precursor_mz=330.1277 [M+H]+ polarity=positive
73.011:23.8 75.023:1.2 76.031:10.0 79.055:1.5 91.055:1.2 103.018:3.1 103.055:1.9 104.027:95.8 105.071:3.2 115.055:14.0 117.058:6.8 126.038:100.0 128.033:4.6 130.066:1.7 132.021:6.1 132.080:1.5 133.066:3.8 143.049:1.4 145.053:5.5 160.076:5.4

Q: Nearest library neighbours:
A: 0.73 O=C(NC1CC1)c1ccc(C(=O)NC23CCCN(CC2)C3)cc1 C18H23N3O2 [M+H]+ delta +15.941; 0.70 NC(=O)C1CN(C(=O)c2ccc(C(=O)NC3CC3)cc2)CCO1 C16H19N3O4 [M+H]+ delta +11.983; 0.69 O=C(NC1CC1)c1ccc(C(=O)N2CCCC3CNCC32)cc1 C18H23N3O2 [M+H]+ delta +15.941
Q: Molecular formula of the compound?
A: C17H19N3O2S
Q: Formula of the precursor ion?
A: C17H20N3O2S+
Q: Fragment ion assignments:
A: 160.076 C10H10NO+, 145.053 C9H7NO+, 126.038 C6H8NS+, 117.058 C8H7N+, 76.031 C6H4+
Q: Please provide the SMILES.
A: Cc1csc(CCNC(=O)c2ccc(C(=O)NC3CC3)cc2)n1
Q: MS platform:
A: Bruker timsTOF Pro 2
Q: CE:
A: 60 eV
Q: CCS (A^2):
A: 187.9
